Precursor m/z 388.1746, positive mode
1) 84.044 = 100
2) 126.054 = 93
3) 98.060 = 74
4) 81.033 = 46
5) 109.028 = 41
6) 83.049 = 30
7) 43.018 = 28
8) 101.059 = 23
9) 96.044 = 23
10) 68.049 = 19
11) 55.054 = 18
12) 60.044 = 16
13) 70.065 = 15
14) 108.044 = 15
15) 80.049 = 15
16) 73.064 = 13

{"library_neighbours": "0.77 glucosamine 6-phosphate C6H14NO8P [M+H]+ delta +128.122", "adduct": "[M+H]+", "neutral_mass": "387.1682", "formula": "C21H25NO6", "fragments": "126.054 C6H8NO2+, 109.028 C6H5O2+, 98.060 C5H8NO+, 84.044 C4H6NO+, 81.033 C5H5O+", "class": "Organoheterocyclic compounds / Pyranodioxins", "smiles": "CC(=O)NC1C(Oc2cccc3ccccc23)OC2COC(C)(C)OC2C1O", "instrument": "Orbitrap ID-X", "collision_energy": "60% (normalized)"}
